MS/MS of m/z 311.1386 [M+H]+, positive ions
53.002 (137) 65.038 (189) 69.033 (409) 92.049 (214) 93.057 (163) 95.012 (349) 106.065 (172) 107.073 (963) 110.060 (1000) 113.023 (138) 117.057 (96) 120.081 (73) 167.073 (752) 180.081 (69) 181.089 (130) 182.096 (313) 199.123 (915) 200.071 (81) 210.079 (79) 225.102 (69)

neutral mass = 310.1317
formula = C18H18N2O3
fragments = 199.123 C13H15N2+, 182.096 C13H12N+, 167.073 C12H9N+, 107.073 C7H9N+, 106.065 C7H8N+, 95.012 C5H3O2+, 92.049 C6H6N+, 69.033 C4H5O+
groups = carboxylic acid; amide; benzene ring; pyridine
smiles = Cc1ccc(Cc2ccccn2)cc1NC(=O)C1(C(=O)O)CC1
instrument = Orbitrap ID-X
collision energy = NCE 60%
